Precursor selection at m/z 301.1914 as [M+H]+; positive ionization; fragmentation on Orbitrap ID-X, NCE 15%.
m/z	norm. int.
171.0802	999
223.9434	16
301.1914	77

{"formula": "C18H24N2O2", "fragments": "171.0802 C12H11O+", "rdbe": "8", "smiles": "COc1ccc2ccccc2c1CNCCN1CCOCC1"}
